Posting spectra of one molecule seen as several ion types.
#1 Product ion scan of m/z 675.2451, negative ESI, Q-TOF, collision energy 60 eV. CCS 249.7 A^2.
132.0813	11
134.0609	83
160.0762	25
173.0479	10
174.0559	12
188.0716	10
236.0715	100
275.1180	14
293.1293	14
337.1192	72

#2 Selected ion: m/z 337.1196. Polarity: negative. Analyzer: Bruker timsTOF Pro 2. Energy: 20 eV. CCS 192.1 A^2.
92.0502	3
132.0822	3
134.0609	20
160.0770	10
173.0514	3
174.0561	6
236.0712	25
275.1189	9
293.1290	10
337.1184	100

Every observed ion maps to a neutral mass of 338.1262 from 675.2451 as [2M-H]-; 338.1269 from 337.1196 as [M-H]-.
What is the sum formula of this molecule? C19H18N2O4. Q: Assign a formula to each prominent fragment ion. from the [M-H]- precursor, 293.1290 C18H17N2O2-; 275.1189 C18H15N2O-; 174.0561 C10H8NO2-; 160.0770 C10H10NO-; 134.0609 C8H8NO-. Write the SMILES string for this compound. CN(C(=O)c1cccc(C(=O)O)c1)C1CCN(c2ccccc2)C1=O.
